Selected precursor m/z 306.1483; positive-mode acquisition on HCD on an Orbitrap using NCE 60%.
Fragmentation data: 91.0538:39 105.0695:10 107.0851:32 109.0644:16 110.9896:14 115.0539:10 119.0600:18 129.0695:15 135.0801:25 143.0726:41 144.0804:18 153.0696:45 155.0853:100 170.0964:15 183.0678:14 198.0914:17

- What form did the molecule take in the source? [M+H]+
- Which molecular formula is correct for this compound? C20H19NO2
- Structure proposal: Cc1ccc(OC(C)C(=O)Nc2cccc3ccccc23)cc1
